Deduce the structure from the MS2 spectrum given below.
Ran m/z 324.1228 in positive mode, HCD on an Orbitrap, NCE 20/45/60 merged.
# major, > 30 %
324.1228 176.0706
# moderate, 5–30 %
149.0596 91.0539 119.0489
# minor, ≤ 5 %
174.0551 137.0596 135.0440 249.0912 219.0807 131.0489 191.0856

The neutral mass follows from [M+H]+ as 324.1228 - 1.0073 = 323.1155 Da.
Considering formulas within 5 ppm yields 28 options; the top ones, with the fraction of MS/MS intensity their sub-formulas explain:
C19H17NO4 -0.7 ppm, 100%
C14H18ClN5O2 +1.9 ppm, 99%
C13H18N5O3P +2.5 ppm, 100%
C12H14FN7O3 +4.0 ppm, 99%
Fragment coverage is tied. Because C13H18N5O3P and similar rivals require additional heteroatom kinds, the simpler C19H17NO4 is chosen (-0.7 ppm; RDBE 12).
Fragment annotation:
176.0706 C10H10NO2+, loss of C9H8O2
149.0596 C9H9O2+, loss of C10H9NO2
119.0489 C8H7O+, loss of C11H11NO3
91.0539 C7H7+, loss of C12H11NO4; benzyl/tropylium
Identified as (S)-Stylopine (C19H17NO4); SMILES: C1CN2Cc3c(ccc4c3OCO4)CC2c2cc3c(cc21)OCO3
